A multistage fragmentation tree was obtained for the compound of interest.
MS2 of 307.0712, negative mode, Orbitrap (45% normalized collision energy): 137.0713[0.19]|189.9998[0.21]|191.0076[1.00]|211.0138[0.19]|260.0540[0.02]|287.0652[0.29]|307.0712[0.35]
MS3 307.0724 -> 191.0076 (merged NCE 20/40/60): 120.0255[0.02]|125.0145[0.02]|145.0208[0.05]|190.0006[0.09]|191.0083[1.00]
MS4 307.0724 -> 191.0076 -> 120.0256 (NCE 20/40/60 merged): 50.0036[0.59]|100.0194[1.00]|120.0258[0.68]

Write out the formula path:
C15H13F2N2OS- -(C6H9FO)-> C9H4FN2S-
Q: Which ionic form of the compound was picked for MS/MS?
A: [M-H]-
Q: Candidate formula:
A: C15H14F2N2OS
Q: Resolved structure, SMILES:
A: O=C(Nc1nc(-c2ccc(F)cc2F)cs1)C1CCCC1
